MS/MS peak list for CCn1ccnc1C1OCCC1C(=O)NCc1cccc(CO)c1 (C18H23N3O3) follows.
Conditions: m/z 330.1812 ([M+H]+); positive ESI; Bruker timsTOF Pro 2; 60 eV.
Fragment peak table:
abundant (over 30%): 121.0732
less abundant (5 to 30%): 149.1079 [C9H13N2+] 137.1080 [C8H13N2+] 136.1000 [C8H12N2+] 135.0923 [C8H11N2+] 119.0612 [C7H7N2+] 109.0766 [C6H9N2+] 107.0609 [C6H7N2+] 106.0534 [C6H6N2+] 91.0550 [C7H7+] 82.0538 [C4H6N2+] 77.0395 [C6H5+]
Collision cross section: 181.1
